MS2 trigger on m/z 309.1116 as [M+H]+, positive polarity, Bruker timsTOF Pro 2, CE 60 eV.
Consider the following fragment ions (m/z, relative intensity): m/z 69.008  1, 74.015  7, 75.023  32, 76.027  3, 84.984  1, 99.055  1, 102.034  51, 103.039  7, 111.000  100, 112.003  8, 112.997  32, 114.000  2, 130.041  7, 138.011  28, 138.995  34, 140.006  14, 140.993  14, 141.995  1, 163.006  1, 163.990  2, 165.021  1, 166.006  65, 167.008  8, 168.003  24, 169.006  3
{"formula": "C14H17ClN4O2", "smiles": "CCc1noc(CNc2cc(Cl)ccc2C(=O)N(C)C)n1"}
